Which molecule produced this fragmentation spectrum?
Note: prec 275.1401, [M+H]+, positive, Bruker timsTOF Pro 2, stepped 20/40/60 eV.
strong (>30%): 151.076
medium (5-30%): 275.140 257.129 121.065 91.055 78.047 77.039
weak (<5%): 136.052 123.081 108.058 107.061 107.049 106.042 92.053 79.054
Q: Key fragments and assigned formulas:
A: 151.076 C9H11O2+, 91.055 C7H7+, 77.039 C6H5+
Q: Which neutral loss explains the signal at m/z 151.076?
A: C6H8N2O
Q: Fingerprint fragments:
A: 91.055 = benzyl/tropylium; 77.039 = phenyl
Q: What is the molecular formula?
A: C15H18N2O3
Q: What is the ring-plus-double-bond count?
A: 8
Q: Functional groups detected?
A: alcohol, methoxy, aniline nitrogen, benzene ring, pyridine
Q: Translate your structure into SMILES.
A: COc1cc(CNc2ncccc2CO)cc(OC)c1
